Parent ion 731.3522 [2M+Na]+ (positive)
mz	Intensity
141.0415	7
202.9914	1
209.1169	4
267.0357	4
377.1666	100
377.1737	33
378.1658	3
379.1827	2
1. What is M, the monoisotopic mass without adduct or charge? 354.1804
2. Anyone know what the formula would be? C18H22N6O2
3. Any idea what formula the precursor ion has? C36H44N12NaO4+
4. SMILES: Cc1ccnc(-c2noc(CNC3CCOC3c3cnn(C)c3C)n2)c1
5. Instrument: Bruker timsTOF Pro 2
6. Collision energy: 60 eV
7. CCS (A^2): 262.6
